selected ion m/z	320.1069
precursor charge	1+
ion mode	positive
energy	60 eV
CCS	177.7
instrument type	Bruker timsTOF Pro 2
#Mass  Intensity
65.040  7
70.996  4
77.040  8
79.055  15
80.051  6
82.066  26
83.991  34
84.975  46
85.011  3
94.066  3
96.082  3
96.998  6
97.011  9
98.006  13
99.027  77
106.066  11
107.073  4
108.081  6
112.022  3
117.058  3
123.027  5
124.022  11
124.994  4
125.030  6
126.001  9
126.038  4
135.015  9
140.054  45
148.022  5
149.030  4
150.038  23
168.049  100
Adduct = [M+H]+
Formula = C15H17N3O3S
Diagnostic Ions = 77.040 = phenyl
Rdbe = 9
Groups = amide, nitro, benzene ring, thiazole
Smiles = N(C)(C(=O)c1csc(CC(C)C)n1)c1ccc([N+](=O)[O-])cc1
Name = N-methyl-2-(2-methylpropyl)-N-(4-nitrophenyl)-1,3-thiazole-4-carboxamide
